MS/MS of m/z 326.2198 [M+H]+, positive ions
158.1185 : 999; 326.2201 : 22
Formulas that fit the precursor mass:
C15H27N5O3 (+3.5 ppm), C13H29F2N5S (+4.2 ppm), C9H28N9O2P (+6.7 ppm), C12H31N5O3S (-6.9 ppm), C15H30ClF2N3 (+8.9 ppm); 15 CHNOPSFCl formulas within 10 ppm
What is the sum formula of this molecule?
C15H27N5O3
Predicted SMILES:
COCC1CC(OC)CN1Cc1nnnn1CC1CCOCC1
MS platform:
Bruker timsTOF Pro 2
Energy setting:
20 eV
Collision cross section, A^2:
180.6
